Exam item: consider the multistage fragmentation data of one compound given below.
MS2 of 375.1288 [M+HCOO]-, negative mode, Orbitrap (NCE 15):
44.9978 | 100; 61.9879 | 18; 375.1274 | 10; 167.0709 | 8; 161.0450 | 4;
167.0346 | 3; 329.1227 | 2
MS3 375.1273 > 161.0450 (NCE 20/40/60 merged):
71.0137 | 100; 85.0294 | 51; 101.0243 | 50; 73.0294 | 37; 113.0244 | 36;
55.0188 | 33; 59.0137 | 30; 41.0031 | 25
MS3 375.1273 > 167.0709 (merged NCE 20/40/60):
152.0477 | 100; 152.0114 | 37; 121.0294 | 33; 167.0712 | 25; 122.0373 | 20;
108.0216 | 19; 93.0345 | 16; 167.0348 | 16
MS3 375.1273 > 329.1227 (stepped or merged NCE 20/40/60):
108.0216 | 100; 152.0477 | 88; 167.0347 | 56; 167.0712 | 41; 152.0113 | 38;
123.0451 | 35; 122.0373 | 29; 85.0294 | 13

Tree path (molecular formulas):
C16H23O10- -(C10H14O5)-> C6H9O5-
C16H23O10- -(C7H12O7)-> C9H11O3-
C16H23O10- -(CH2O2)-> C15H21O8-
Which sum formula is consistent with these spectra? C15H22O8
2D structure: COc1cc(CCO)ccc1OC1OC(CO)C(O)C(O)C1O
Library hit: Homovanillyl alcohol 4-O-glucoside
Source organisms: Saussurea medusa
